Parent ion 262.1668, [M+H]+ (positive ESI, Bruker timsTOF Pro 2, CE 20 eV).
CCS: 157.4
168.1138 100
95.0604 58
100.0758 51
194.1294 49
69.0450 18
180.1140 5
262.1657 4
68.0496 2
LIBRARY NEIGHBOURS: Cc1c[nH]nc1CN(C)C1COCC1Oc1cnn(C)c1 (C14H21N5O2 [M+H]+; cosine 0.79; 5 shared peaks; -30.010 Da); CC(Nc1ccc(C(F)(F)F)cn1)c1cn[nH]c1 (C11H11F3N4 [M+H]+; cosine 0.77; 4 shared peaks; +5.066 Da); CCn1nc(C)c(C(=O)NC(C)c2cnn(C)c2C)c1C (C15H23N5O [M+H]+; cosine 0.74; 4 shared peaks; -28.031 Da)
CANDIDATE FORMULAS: C13H19N5O (+2.2 ppm), C10H20FN5O2 (-2.2 ppm), C13H27NS2 (+4.0 ppm), C12H24ClN3O (-4.8 ppm), C8H19F4N5 (+7.1 ppm); 7 CHNOPSFCl formulas within 10 ppm
FORMULA: C13H19N5O
PRECURSOR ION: C13H20N5O+
SMILES: COC1CC(c2ncc[nH]2)N(Cc2c[nH]nc2C)C1
